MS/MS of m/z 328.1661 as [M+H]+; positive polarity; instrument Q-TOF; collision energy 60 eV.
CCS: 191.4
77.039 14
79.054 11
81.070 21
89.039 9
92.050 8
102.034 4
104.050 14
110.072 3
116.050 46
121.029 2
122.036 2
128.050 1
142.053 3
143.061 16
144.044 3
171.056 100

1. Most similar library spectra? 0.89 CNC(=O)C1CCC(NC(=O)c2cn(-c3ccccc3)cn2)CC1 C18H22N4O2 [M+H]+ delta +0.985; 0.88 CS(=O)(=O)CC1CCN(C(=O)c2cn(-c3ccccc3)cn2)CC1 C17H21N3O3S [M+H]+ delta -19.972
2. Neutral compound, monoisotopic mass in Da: 327.1583
3. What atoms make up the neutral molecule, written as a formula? C18H21N3O3
4. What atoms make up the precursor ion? C18H22N3O3+
5. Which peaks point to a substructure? 77.039 = phenyl
6. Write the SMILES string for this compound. COC(=O)C1CCC(NC(=O)c2cn(-c3ccccc3)cn2)CC1
